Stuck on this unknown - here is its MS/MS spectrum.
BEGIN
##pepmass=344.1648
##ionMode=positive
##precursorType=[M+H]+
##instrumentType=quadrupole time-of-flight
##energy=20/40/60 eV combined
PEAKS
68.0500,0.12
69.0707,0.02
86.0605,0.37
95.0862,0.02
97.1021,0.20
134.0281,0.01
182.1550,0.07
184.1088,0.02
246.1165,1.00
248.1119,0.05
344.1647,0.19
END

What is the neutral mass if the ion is [M+H]+? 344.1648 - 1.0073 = 343.1575 Da.
formula_candidates=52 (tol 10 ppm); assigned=C15H25N3O4S; error=+2.8 ppm; rdbe=5
Diagnostic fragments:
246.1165 C11H20NO3S+, loss of C4H6N2O
97.1021 C7H13+, loss of C8H13N3O4S
86.0605 C4H8NO+, loss of C11H18N2O3S
68.0500 C4H6N+, loss of C11H20N2O4S
This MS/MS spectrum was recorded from CCc1noc(C2CC(O)CN2S(=O)(=O)CC2CCCCC2)n1, which has the formula C15H25N3O4S.
